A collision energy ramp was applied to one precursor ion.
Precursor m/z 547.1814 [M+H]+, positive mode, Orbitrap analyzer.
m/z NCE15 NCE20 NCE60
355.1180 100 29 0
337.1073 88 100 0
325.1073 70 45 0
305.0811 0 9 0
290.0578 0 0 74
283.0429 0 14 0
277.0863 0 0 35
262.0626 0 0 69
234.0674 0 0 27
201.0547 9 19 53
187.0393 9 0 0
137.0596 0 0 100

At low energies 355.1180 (C20H19O6+) dominates the spectrum; 137.0596 (C8H9O2+) does so at high energies.
FRAGMENTS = 355.1180 C20H19O6+; 337.1073 C20H17O5+; 325.1073 C19H17O5+; 290.0578 C18H10O4+; 277.0863 C18H13O3+; 262.0626 C17H10O3+; 234.0674 C16H10O2+; 201.0547 C12H9O3+
FORMULA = C27H30O12
SMILES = COc1cc(C2Oc3c(OC)cc(C=CC(=O)OC4CC(O)(C(=O)O)CC(O)C4O)cc3C2CO)ccc1O
